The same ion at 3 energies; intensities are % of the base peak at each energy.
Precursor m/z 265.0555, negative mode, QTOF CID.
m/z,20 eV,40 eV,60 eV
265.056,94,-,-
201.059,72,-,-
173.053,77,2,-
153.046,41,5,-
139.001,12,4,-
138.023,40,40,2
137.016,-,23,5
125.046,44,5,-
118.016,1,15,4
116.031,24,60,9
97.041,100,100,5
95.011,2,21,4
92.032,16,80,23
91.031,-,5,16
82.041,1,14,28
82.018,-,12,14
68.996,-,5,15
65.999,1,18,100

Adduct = [M-H]-
Formula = C8H9F3N4O3
Smiles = Cn1cc(C(=O)NC(CC(=O)O)C(F)(F)F)nn1
